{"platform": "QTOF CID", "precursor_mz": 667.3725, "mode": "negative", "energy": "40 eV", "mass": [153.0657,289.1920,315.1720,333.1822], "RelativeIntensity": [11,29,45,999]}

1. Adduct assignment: [2M-H]-
2. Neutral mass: 334.1893
3. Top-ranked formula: C18H26N2O4
4. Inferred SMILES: CC(C)Oc1ccc(CCNC(=O)CN2CCCC2C(=O)O)cc1
5. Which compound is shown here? 1-[({2-[4-(propan-2-yloxy)phenyl]ethyl}carbamoyl)methyl]pyrrolidine-2-carboxylic acid
